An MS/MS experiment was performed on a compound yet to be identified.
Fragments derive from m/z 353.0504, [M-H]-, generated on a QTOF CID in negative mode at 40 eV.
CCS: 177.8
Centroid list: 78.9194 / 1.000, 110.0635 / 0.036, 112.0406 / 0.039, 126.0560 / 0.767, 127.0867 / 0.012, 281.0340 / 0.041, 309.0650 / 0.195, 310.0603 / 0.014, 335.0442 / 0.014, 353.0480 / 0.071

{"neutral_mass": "354.0579", "precursor_ion": "C15H18BrN2O3-", "fragments": "309.0650 C14H18BrN2O-, 281.0340 C12H14BrN2O-, 126.0560 C6H8NO2-, 112.0406 C5H6NO2-, 78.9194 Br-", "neutral_losses": "CO2 (carbon dioxide) to 309.0650", "diagnostic_ions": "78.9194 = bromide", "formula": "C15H19BrN2O3", "rdbe": "7", "groups": "carboxylic acid; amide; tertiary amine; benzene ring; pyrrolidine; aryl bromide", "smiles": "CC(NC(=O)CN1CCCC1C(=O)O)c1ccc(Br)cc1"}
